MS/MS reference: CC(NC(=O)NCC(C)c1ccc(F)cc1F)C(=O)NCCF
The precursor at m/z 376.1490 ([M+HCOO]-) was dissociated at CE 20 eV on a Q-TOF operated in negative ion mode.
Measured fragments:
[113.072 6 <C5H9N2O-> / 133.078 67 <C5H10FN2O-> / 139.051 11 <C6H7N2O2-> / 150.072 5 <C9H9FN-> / 156.078 7 <C6H10N3O2-> / 159.058 62 <C6H8FN2O2-> / 176.085 2 <C6H11FN3O2-> / 267.095 42 <C13H13F2N2O2-> / 290.131 5 <C15H17FN3O2-> / 310.137 16 <C15H18F2N3O2-> / 330.143 100 <C15H19F3N3O2-> / 376.149 3]
Collision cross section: 183.3
